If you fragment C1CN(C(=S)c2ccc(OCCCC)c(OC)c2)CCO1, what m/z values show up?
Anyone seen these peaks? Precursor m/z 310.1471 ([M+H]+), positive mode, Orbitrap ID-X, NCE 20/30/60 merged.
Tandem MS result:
- INTENSE, 30-100%: 310.1474, 223.0788, 167.0161
- MODERATE, 5-30%: 151.9926, 130.0320, 86.0058
